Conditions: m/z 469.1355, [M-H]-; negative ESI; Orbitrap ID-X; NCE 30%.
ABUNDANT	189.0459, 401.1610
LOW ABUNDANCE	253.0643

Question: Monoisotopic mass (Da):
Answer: 470.1424
Question: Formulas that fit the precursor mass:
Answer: C23H23FN4O4S (+0.8 ppm), C19H26ClF3N2O6 (-0.8 ppm), C16H29ClFN6O3PS (-0.9 ppm), C17H27N8O2PS2 (-1.8 ppm), C15H34Cl2FN4O3PS (-4.8 ppm); 179 CHNOPSFCl formulas within 5 ppm
Question: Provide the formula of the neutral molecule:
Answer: C23H23FN4O4S
Question: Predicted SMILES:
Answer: O=C(NCCn1nc(-c2ccc(F)cc2)ccc1=O)c1ccc(S(=O)(=O)N2CCCC2)cc1
